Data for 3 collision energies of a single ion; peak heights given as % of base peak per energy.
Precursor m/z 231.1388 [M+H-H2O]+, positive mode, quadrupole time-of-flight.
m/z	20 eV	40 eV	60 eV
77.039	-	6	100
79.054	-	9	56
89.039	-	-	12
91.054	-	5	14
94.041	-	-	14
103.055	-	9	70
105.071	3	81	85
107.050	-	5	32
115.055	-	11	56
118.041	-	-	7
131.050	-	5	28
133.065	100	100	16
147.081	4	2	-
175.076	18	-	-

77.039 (C6H5+) becomes the base peak at high energy, while 133.065 (C9H9O+) holds that role at low energy.
FRAGMENTS	175.076 C11H11O2+; 133.065 C9H9O+; 131.050 C9H7O+; 115.055 C9H7+; 107.050 C7H7O+; 105.071 C8H9+; 103.055 C8H7+; 94.041 C6H6O+
FORMULA	C15H20O3
SMILES	CC(C)COc1ccc(C2(C(=O)O)CCC2)cc1
